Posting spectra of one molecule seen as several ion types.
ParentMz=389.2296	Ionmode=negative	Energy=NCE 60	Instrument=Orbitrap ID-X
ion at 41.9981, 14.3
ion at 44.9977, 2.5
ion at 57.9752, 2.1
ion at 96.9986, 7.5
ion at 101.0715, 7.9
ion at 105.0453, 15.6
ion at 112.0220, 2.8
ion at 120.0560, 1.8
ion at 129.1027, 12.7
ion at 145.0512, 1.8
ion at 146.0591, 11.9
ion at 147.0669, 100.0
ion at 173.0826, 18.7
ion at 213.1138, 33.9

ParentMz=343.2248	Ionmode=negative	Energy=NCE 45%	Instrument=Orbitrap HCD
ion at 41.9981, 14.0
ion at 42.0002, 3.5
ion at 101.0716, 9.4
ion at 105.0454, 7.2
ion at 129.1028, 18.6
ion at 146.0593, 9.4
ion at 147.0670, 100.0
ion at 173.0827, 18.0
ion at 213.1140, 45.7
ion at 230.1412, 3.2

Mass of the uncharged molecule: 344.2314 from 389.2296 as [M+HCOO]-, 344.2321 from 343.2248 as [M-H]-.
Provide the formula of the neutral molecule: C18H28N6O
Top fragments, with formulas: from the [M+HCOO]- precursor, 213.1138 C12H13N4-; 173.0826 C9H9N4-; 147.0669 C7H7N4-; 105.0453 C6H5N2-; 41.9981 CNO-
Please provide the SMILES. CCN(CC)CC(=O)NCC1CC(Nc2ncnc3cc(C)[nH]c23)C1
